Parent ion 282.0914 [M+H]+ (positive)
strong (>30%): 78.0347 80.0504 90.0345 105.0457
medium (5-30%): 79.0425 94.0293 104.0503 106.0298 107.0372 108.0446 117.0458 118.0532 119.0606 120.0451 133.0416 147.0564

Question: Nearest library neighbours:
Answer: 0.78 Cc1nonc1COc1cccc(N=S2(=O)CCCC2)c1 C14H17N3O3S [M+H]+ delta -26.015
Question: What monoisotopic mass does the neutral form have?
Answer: 281.0834
Question: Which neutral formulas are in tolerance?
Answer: C20H11NO (+0.2 ppm), C12H15N3O3S (+2.5 ppm), C13H8FN7 (+5.7 ppm), C7H15F4N3O2S (+7.2 ppm); 32 CHNOPSFCl formulas within 10 ppm
Question: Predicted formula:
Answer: C12H15N3O3S
Question: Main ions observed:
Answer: 147.0564 C8H7N2O+
Question: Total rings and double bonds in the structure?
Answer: 7
Question: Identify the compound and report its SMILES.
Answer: Cc1nonc1COc1cccc(N=S(C)(C)=O)c1
Question: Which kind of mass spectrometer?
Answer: Bruker timsTOF Pro 2
Question: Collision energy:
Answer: 40 eV
Question: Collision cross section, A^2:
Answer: 160.1
